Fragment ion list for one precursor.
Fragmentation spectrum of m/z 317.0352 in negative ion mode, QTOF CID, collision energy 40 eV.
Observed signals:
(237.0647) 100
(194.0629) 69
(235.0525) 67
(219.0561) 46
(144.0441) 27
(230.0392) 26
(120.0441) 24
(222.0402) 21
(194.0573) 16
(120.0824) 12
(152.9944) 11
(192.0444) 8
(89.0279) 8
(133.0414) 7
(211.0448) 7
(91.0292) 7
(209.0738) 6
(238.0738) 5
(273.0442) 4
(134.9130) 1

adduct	[M-H]-
formula	C15H11ClN2O4
name	5-(3-carbamoylbenzamido)-2-chlorobenzoic acid
smiles	NC(=O)c1cccc(C(=O)Nc2ccc(Cl)c(C(=O)O)c2)c1
